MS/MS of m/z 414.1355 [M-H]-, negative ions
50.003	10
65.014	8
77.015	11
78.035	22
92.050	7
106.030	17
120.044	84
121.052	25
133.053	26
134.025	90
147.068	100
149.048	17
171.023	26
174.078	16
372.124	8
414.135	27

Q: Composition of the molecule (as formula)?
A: C18H21N7O3S
Q: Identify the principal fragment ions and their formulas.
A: 372.124 C16H18N7O2S-, 171.023 C6H7N2O2S-, 147.068 C7H7N4-, 133.053 C6H5N4-, 121.052 C5H5N4-, 120.044 C5H4N4-, 92.050 C6H6N-
Q: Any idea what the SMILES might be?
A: CC(=O)Nc1ccc(S(=O)(=O)N2CCN(c3cnn4c(C)nnc4c3)CC2)cc1
Q: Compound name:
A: N-{4-[(4-{3-METHYL-[1,2,4]TRIAZOLO[4,3-B]PYRIDAZIN-7-YL}PIPERAZIN-1-YL)SULFONYL]PHENYL}ACETAMIDE
Q: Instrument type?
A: Orbitrap ID-X, MSn scans merged into one pseudo-MS2
Q: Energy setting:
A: NCE 20/40/45/60 merged
